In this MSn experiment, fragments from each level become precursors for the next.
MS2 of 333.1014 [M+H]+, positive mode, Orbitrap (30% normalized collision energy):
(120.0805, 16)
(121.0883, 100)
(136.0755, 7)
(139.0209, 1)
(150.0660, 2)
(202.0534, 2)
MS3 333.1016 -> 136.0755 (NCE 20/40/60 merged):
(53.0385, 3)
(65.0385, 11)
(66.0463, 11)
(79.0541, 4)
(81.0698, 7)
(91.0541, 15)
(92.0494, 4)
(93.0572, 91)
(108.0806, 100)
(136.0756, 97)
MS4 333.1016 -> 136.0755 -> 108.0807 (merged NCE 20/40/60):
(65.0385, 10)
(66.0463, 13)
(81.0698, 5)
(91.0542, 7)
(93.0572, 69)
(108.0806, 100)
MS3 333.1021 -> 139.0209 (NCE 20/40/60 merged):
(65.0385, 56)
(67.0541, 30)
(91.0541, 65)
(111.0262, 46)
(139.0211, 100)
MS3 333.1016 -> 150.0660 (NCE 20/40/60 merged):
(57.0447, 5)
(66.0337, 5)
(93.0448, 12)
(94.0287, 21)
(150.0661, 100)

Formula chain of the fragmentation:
C15H17N4O3S+ -(C8H9NO2S)-> C7H8N3O+
Question: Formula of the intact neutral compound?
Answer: C15H16N4O3S
Question: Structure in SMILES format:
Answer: Cc1ccc(NS(=O)(=O)c2cc3c(=O)n(C)ncn3c2)cc1C
Question: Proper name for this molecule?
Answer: N-(3,4-DIMETHYLPHENYL)-2-METHYL-1-OXO-1H,2H-PYRROLO[1,2-D][1,2,4]TRIAZINE-7-SULFONAMIDE
